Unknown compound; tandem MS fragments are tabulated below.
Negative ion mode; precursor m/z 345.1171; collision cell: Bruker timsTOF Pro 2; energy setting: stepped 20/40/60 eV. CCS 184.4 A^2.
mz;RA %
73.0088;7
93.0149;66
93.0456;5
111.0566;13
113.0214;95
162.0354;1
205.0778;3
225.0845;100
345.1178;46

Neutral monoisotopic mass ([M-H]-): 345.1171 + 1.0073 = 346.1244 Da
formula_candidates=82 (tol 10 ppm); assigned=C17H16F2N4O2; error=+0.7 ppm; rdbe=11
Product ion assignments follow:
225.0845 C11H11F2N2O-, loss of C6H4N2O
113.0214 C6H3F2-, loss of C11H12N4O2
111.0566 C5H7N2O-, loss of C12H8F2N2O
93.0149 C6H2F-, loss of C11H13FN4O2
73.0088 C6H-, loss of C11H14F2N4O2
Assigned: 4-(2,4-difluorobenzoyl)-N-(pyridin-4-yl)piperazine-1-carboxamide / C17H16F2N4O2 / O=C(Nc1ccncc1)N1CCN(C(=O)c2ccc(F)cc2F)CC1
